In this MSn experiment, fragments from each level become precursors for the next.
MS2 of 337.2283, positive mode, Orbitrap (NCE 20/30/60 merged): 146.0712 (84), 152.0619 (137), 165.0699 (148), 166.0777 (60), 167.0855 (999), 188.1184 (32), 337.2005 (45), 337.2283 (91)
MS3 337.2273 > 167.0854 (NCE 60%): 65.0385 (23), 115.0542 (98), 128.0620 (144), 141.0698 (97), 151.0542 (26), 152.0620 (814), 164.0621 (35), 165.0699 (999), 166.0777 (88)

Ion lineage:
C22H29N2O+ -(C9H18N2O)-> C13H11+
adduct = [M+H]+
formula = C22H28N2O
smiles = CC(C)(C)NC(=O)C1CCN(C(c2ccccc2)c2ccccc2)C1
